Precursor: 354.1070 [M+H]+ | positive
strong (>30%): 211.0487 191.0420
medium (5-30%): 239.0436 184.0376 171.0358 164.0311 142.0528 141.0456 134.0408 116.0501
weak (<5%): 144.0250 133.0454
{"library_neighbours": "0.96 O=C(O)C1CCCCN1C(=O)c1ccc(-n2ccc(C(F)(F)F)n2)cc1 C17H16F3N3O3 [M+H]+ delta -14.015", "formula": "C16H14F3N3O3", "fragments": "239.0436 C11H6F3N2O+; 211.0487 C10H6F3N2+; 191.0420 C10H5F2N2+; 171.0358 C10H4FN2+; 142.0528 C9H6N2+", "rdbe": "10", "name": "1-{4-[3-(trifluoromethyl)-1H-pyrazol-1-yl]benzoyl}pyrrolidine-2-carboxylic acid", "smiles": "O=C(O)C1CCCN1C(=O)c1ccc(-n2ccc(C(F)(F)F)n2)cc1", "instrument": "Bruker timsTOF Pro 2", "collision_energy": "60 eV", "ccs": "183.4"}
